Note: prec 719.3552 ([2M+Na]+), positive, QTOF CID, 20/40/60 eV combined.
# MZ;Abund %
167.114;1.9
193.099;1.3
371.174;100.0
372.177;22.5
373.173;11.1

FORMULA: C14H28N4O4S
PRECURSOR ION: C28H56N8NaO8S2+
SMILES: CCC(C)NC(=O)C(C)NC(=O)NC1CCN(S(C)(=O)=O)CC1
